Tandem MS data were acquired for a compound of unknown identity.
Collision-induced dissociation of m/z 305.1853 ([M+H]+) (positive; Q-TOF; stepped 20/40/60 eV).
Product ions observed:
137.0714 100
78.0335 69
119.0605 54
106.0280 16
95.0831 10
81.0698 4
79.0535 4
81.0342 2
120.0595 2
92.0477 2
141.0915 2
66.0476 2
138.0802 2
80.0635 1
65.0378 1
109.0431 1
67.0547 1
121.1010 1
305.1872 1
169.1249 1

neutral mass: 304.1787
precursor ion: C17H25N2O3+
fragments: 137.0714 C7H9N2O+, 119.0605 C7H7N2+, 106.0280 C6H4NO+, 81.0698 C6H9+, 79.0535 C6H7+, 78.0335 C5H4N+
formula: C17H24N2O3
rdbe: 7
groups: ester; amide; pyridine
smiles: CCOC(=O)CC1(N(C)C(=O)c2ccccn2)CCCCC1
